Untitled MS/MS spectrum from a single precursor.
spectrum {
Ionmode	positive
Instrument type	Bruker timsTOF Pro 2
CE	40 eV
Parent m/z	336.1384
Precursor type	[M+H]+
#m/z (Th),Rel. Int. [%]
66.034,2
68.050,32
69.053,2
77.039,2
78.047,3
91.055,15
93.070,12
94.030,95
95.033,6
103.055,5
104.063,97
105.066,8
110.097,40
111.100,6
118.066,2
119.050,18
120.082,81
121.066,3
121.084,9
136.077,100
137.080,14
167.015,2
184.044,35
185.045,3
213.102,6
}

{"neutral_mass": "335.1304", "precursor_ion": "C16H22N3O3S+", "fragments": "184.044 C8H10NO2S+; 136.077 C8H10NO+; 120.082 C8H10N+; 119.050 C8H7O+; 110.097 C7H12N+; 104.063 C8H8+; 94.030 C5H4NO+; 68.050 C4H6N+", "diagnostic_ions": "91.055 = benzyl/tropylium", "formula": "C16H21N3O3S", "rdbe": "8", "groups": "amide; sulfonamide; benzene ring", "smiles": "C(=O)(NCc1ccc(CS(N)(=O)=O)cc1)c1cccn1C(C)C", "name": "1-(propan-2-yl)-N-{[4-(sulfamoylmethyl)phenyl]methyl}-1H-pyrrole-2-carboxamide"}
